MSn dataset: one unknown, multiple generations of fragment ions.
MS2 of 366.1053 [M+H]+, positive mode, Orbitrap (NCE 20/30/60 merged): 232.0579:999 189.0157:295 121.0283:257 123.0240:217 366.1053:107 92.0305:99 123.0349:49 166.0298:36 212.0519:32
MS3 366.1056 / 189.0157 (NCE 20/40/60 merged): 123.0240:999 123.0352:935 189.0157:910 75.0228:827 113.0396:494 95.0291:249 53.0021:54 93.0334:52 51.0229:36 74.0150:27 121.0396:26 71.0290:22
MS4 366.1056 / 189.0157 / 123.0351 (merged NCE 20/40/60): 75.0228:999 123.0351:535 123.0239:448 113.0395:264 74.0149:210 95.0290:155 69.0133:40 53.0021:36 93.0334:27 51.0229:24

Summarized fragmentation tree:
C17H15F3N3O3+, minus C9H11N3O gives C8H4F3O2+
Determine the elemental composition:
C17H14F3N3O3
Top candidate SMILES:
O=C(NCCn1cc(-c2ccco2)cn1)c1ccccc1OC(F)(F)F
